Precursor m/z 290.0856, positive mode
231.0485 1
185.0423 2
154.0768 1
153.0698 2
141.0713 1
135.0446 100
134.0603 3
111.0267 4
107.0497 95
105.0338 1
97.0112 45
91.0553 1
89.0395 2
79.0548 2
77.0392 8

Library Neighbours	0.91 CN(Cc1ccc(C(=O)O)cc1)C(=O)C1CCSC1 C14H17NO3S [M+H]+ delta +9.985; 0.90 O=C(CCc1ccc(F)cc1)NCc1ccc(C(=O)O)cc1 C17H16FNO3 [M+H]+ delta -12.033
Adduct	[M+H]+
Formula	C15H15NO3S
Fragments	135.0446 C8H7O2+, 107.0497 C7H7O+, 97.0112 C5H5S+
Rdbe	9
Name	4-{[3-(thiophen-2-yl)propanamido]methyl}benzoic acid
Smiles	O=C(CCc1cccs1)NCc1ccc(C(=O)O)cc1
Instrument	Bruker timsTOF Pro 2
Collision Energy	40 eV
